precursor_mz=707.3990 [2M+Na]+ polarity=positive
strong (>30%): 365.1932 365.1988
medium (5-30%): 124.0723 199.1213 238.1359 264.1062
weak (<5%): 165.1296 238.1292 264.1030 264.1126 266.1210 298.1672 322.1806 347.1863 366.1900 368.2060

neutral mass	342.2056
formula	C19H26N4O2
smiles	Cc1nn(Cc2ccccc2)c(C)c1CNC(=O)NCC1(O)CCC1
instrument	Bruker timsTOF Pro 2
collision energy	60 eV
ccs	259.2
